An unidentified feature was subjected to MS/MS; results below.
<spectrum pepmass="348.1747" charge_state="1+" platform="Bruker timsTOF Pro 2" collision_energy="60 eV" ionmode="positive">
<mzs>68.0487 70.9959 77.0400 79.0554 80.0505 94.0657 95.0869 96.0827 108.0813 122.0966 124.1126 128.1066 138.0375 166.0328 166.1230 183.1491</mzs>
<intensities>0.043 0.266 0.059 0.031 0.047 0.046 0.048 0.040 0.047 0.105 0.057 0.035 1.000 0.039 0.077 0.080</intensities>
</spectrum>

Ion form [M+H]+; neutral M computed as 348.1747 - 1.0073 = 347.1674.
Only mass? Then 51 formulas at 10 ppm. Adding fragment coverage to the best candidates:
C11H25N9S2 0.0 ppm, 98%
C15H26FN3O3S -1.3 ppm, 98%
C18H25N3O2S +1.9 ppm, 98%
C13H26ClN7S +4.4 ppm, 98%
C11H22FN9OS +6.4 ppm, 98%
Coverage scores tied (C18H25N3O2S, C11H25N9S2); formula set to C18H25N3O2S (+1.9 ppm, RDBE 8).
Given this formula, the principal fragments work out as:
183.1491 C10H19N2O+, loss of C8H7NOS
166.1230 C10H16NO+, loss of C8H10N2OS
138.0375 C7H8NS+, loss of C11H18N2O2
124.1126 C8H14N+, loss of C10H12N2O2S
122.0966 C8H12N+, loss of C10H14N2O2S
95.0869 C7H11+, loss of C11H15N3O2S
77.0400 C6H5+, loss of C12H21N3O2S
Which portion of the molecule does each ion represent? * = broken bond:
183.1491 *N1CC2(CCNCC2)C2COCC21
166.1230 *CC1(C2COCC2*)CCNCC1
138.0375 *Cc1csc(C2CC2)n1
The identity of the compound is C1CC2(CCN1)CN(C(=O)Cc1csc(C3CC3)n1)C1COCC12, formula C18H25N3O2S.
Stereochemistry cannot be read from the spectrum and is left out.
